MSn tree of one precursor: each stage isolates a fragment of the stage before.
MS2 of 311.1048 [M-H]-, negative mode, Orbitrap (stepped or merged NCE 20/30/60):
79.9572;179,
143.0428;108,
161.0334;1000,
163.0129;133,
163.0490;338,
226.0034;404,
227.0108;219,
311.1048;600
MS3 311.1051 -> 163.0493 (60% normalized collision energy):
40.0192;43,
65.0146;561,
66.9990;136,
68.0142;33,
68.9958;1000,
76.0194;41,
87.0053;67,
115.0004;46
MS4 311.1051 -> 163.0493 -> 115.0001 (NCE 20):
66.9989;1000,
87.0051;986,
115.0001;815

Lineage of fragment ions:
C12H18F3N2O2S- -(C6H12O2S)-> C6H6F3N2-
Neutral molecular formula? C12H19F3N2O2S. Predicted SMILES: c1(CS(=O)(=O)C(C)(C)C(C)C)cc(C(F)(F)F)nn1C.
